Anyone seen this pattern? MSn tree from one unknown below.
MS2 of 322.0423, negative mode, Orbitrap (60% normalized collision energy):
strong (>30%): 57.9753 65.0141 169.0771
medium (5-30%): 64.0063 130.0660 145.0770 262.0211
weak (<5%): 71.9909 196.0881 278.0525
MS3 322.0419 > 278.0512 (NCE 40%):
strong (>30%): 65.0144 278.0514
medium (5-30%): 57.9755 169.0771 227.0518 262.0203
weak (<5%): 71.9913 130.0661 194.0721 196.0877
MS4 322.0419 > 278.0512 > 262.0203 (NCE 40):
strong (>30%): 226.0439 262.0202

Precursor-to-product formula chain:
C14H13ClN3O2S- -(CO2)-> C13H13ClN3S- -(CH4)-> C12H9ClN3S-
How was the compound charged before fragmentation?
[M-H]-
Provide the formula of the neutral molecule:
C14H14ClN3O2S
2D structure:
Cc1cccc(Nc2cc(Cl)nc(SCC(=O)O)n2)c1C
Identify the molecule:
Pirinixic acid
